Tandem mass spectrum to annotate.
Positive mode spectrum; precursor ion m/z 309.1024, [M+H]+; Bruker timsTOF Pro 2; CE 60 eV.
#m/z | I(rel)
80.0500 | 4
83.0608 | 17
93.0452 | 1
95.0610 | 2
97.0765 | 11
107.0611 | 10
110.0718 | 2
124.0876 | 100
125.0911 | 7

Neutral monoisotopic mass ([M+H]+): 309.1024 - 1.0073 = 308.0951 Da
Mass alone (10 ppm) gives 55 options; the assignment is C13H16N4O3S, error +2.6 ppm, RDBE 8.
Reading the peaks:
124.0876 C6H10N3+, loss of C7H7NO3S
107.0611 C6H7N2+, loss of C7H10N2O3S
97.0765 C5H9N2+, loss of C8H8N2O3S
80.0500 C5H6N+, loss of C8H11N3O3S
Pieces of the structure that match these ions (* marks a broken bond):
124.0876 *Nc1c(C)c(C)nn1C
107.0611 *c1c(C)c(C)nn1C
The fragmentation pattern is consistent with Cc1nn(C)c(NS(=O)(=O)c2ccc(C(N)=O)cc2)c1C, formula C13H16N4O3S.
